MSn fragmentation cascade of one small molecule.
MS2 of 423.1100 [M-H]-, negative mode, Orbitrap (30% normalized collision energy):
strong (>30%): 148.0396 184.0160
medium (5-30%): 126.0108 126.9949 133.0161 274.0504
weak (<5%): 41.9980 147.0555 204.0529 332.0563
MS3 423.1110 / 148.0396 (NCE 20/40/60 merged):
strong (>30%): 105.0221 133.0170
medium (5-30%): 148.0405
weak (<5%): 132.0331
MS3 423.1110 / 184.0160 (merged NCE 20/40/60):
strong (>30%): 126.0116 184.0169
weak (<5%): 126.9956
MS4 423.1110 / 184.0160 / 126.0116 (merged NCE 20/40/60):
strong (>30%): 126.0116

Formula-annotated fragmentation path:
C23H20ClN2O4-, minus C15H14ClNO2 gives C8H6NO2-
C23H20ClN2O4-, minus C15H13NO2 gives C8H7ClNO2-, minus C2H2O2 gives C6H5ClN-
Write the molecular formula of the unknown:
C23H21ClN2O4
Resolved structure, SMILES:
c1(Cl)ccc(OCC(=O)NN=Cc2cccc(OC)c2OCc2ccccc2)cc1
